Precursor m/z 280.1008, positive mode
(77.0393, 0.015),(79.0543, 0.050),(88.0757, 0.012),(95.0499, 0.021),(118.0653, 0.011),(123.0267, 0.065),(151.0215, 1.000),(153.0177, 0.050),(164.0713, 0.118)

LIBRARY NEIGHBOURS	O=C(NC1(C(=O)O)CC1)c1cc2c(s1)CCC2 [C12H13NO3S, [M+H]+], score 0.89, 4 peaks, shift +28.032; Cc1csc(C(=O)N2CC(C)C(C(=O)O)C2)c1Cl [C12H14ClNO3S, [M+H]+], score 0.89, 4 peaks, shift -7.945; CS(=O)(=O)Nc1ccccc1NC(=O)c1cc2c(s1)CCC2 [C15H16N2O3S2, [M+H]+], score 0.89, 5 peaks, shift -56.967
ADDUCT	[M+H]+
NEUTRAL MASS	279.0929
CANDIDATE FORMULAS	C14H17NO3S (+2.2 ppm), C10H16F2N3O2P (-4.6 ppm), C11H16ClF2N3O (-5.3 ppm), C15H10FN5 (+5.4 ppm), C9H17F4NO2S (+6.8 ppm); 24 CHNOPSFCl formulas within 10 ppm
FORMULA	C14H17NO3S
SMILES	O=C(NC1CCCC1C(=O)O)c1cc2c(s1)CCC2
INSTRUMENT	Bruker timsTOF Pro 2
COLLISION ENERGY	40 eV
CCS	164.2
